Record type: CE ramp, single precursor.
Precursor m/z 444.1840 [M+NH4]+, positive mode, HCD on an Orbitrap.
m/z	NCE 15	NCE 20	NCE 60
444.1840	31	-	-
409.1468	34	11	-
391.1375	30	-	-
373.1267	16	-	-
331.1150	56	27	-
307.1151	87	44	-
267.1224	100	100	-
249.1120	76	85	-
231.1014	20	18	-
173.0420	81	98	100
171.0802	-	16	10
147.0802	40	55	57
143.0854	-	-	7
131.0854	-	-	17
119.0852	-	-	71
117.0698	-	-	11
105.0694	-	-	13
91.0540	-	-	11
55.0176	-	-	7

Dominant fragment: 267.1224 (C14H19O5+) at low energy, 173.0420 (C11H9S+) at high energy.
{"fragments": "409.1468 C24H25O4S+; 391.1375 C24H23O3S+; 373.1267 C24H21O2S+; 331.1150 C22H19OS+; 307.1151 C20H19OS+; 267.1224 C14H19O5+; 249.1120 C14H17O4+; 231.1014 C14H15O3+", "formula": "C24H26O5S", "smiles": "Cc1ccc(C2OC(CO)C(O)C(O)C2O)cc1Cc1ccc(-c2ccccc2)s1"}
